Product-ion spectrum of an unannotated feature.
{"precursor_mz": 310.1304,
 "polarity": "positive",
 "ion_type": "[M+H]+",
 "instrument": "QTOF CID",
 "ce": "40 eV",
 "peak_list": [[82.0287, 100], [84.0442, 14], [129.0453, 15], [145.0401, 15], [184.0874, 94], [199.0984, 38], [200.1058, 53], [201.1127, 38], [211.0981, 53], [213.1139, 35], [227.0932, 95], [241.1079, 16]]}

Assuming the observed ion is [M+H]+, M is 310.1304 - 1.0073 = 309.1231 Da.
Elemental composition C16H15N5O2 (+1.8 ppm, RDBE 12), picked from 32 formulas within 10 ppm.
Fragment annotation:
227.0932 C12H11N4O+, loss of C4H5NO
211.0981 C12H11N4+, loss of C4H5NO2
201.1127 C11H13N4+, loss of C5H3NO2
199.0984 C11H11N4+, loss of C5H5NO2
184.0874 C11H10N3+, loss of C5H6N2O2
129.0453 C8H5N2+, loss of C8H11N3O2
84.0442 C4H6NO+, loss of C12H10N4O
82.0287 C4H4NO+, loss of C12H12N4O
Substructures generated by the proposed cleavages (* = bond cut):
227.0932 *C(=O)Nc1cccc(-c2nc(C3CC3)n[nH]2)c1
201.1127 *Nc1cccc(-c2nc(C3CC3)n[nH]2)c1
199.0984 *Nc1cccc(-c2nc(C3CC3)n[nH]2)c1
184.0874 *c1cccc(-c2nc(C3CC3)n[nH]2)c1
Confirmed: Cc1cc(C(=O)Nc2cccc(-c3nc(C4CC4)n[nH]3)c2)on1 (C16H15N5O2).
